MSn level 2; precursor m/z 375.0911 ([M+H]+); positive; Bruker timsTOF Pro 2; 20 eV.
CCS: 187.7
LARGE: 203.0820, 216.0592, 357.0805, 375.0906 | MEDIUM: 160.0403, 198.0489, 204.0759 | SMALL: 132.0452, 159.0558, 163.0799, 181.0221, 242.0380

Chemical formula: C19H16ClFN2O3
Groups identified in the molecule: amide; benzene ring; morpholine; aryl fluoride; aryl chloride
What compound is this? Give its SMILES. O=C(Cc1noc2ccccc12)N1CCOC(c2ccc(F)c(Cl)c2)C1
